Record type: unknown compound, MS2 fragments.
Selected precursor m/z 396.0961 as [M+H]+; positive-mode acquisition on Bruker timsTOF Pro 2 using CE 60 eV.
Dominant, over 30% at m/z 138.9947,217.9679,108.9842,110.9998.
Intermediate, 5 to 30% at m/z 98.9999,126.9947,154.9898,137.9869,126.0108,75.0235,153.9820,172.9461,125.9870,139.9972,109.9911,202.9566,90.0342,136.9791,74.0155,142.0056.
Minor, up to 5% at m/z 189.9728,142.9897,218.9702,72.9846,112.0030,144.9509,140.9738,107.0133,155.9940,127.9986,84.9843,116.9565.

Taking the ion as [M+H]+, the neutral mass is 396.0961 - 1.0073 = 395.0888 Da.
Taking C15H20ClF2N3O3S from the 176 candidates at 10 ppm (+1.6 ppm error, RDBE 6).
Breaking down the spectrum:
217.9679 C7H5ClNO3S+, loss of C8H16F2N2
202.9566 C7H4ClO3S+, loss of C8H17F2N3
172.9461 C6H2ClO2S+, loss of C9H19F2N3O
138.9947 C7H4ClO+, loss of C8H17F2N3O2S
136.9791 C7H2ClO+, loss of C8H19F2N3O2S
108.9842 C6H2Cl+, loss of C9H19F2N3O3S
75.0235 C6H3+, loss of C9H18ClF2N3O3S
It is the C15H20ClF2N3O3S compound drawn as FC(F)C1CNCCN1C(=O)c1cc(S(=O)(=O)NC(C)C)ccc1Cl.
